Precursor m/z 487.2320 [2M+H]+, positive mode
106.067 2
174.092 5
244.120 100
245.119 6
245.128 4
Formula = C12H13N5O
Rdbe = 9
Groups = amide, benzene ring
Smiles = O=C(Nc1ccc(Cc2nnn[nH]2)cc1)C1CC1
Instrument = Bruker timsTOF Pro 2
Collision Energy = 20 eV
Ccs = 212.6
